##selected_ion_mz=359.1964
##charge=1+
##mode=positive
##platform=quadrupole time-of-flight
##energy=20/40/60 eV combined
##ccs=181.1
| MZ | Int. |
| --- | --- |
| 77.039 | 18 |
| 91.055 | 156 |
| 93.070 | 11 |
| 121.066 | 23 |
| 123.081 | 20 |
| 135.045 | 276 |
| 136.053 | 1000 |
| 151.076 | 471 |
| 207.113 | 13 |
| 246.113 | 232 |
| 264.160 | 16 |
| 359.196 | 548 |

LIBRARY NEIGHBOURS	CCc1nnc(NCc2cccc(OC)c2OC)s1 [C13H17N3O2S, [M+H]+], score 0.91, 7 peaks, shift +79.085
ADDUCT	[M+H]+
FORMULA	C20H26N2O4
PRECURSOR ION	C20H27N2O4+
FRAGMENTS	151.076 C9H11O2+; 136.053 C8H8O2+; 135.045 C8H7O2+
DIAGNOSTIC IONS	91.055 = benzyl/tropylium
SMILES	COc1cccc(CN2CC(OC)CC2COc2cccnc2)c1OC
